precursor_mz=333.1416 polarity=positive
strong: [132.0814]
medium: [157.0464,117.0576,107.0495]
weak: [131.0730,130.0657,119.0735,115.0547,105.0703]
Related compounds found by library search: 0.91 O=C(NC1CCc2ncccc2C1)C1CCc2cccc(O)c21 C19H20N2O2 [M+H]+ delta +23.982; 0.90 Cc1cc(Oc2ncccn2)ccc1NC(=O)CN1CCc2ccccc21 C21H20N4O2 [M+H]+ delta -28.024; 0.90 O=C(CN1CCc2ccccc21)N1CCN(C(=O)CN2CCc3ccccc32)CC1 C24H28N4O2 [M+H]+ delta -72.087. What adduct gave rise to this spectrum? [M+H]+. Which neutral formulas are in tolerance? C18H18F2N2O2 (+2.1 ppm), C15H22ClF5 (+3.9 ppm), C11H15F3N8O (+6.7 ppm), C9H22ClFN6O4 (-9.6 ppm), C16H26FO2PS (-9.6 ppm); 59 CHNOPSFCl formulas within 10 ppm. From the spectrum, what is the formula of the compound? C18H18F2N2O2. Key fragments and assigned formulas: 157.0464 C8H7F2O+; 117.0576 C8H7N+; 107.0495 C7H7O+. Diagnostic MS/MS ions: 107.0495 = hydroxybenzyl. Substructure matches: amide; aniline nitrogen; benzene ring. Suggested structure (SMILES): O=C(CN1CCc2ccccc21)NCc1ccc(OC(F)F)cc1. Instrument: Bruker timsTOF Pro 2. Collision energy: 40 eV. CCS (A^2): 180.9.
